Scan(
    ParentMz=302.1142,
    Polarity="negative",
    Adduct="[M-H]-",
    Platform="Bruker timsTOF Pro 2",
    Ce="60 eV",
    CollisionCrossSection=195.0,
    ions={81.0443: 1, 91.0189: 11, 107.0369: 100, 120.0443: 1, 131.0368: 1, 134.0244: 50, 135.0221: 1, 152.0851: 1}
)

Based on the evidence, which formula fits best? C15H17N3O4. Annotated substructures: carboxylic acid; amide; methoxy; benzene ring; pyrazole. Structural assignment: O=C(CCc1cnn(C)c1)Nc1ccc(C(=O)O)cc1OC.
